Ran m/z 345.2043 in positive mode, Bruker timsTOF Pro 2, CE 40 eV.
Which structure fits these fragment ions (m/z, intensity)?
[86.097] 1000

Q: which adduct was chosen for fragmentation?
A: [M+H]+
Q: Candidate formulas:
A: C17H24N6O2 (+2.8 ppm), C14H30F2N2O3S (+7.3 ppm), C10H29N6O5P (+9.6 ppm); 38 CHNOPSFCl formulas within 10 ppm
Q: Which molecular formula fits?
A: C17H24N6O2
Q: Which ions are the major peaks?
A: 86.097 C5H12N+
Q: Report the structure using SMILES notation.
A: CCN(CC)Cc1nc(C2(NC(=O)c3cnccn3)CCCC2)no1
